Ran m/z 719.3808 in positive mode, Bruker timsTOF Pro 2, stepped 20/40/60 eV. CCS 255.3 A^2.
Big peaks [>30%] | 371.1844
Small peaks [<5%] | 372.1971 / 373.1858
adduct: [2M+Na]+
formula: C21H24N4O
precursor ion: C42H48N8NaO2+
rdbe: 12
